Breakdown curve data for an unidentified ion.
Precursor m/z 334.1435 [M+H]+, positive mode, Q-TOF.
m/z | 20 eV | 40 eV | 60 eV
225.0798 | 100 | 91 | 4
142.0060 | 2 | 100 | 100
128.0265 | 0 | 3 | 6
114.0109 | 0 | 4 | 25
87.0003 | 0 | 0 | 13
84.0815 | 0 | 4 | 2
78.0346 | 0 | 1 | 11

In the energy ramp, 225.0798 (C11H14ClN2O+) starts as the base peak and 142.0060 (C6H5ClNO+) ends as it.
formula	C16H20ClN5O
smiles	Cn1cc(Cl)cc1C(=O)N1CCCC1Cn1cc(C2CC2)nn1
